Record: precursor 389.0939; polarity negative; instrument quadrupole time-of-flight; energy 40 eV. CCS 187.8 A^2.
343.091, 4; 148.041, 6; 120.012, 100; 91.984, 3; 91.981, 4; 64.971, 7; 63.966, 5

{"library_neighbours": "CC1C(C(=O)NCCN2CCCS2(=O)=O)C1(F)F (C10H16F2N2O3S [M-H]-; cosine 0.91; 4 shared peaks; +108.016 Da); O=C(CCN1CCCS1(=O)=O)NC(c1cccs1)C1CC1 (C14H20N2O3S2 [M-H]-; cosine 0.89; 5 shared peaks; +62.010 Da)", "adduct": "[M+HCOO]-", "formula": "C15H21ClN2O3S", "fragments": "343.091 C15H20ClN2O3S-, 120.012 C3H6NO2S-, 91.981 CH2NO2S-, 64.971 HO2S-", "neutral_losses": "CH2O2 (formic acid from the adduct) to 343.091", "smiles": "CC(C)(NC(=O)CCN1CCCS1(=O)=O)c1cccc(Cl)c1"}
